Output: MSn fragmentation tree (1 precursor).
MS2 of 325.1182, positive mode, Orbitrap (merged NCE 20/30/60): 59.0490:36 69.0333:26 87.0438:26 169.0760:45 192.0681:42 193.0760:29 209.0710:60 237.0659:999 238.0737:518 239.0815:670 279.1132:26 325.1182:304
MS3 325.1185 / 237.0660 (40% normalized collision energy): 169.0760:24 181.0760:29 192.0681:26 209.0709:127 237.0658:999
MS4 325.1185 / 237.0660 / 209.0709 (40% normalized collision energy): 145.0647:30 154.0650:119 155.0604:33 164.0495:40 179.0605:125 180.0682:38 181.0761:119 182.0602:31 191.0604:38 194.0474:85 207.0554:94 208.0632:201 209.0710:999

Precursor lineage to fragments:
C18H17N2O4+, minus C4H8O2 gives C14H9N2O2+, minus CO gives C13H9N2O+
{"adduct": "[M+H]+", "formula": "C18H16N2O4", "smiles": "CC(C)(Oc1cc2c(cc1-c1cncc(C#N)c1)CCO2)C(=O)O", "name": "2-{[5-(5-cyanopyridin-3-yl)-2,3-dihydro-1-benzofuran-6-yl]oxy}-2-methylpropanoic acid"}
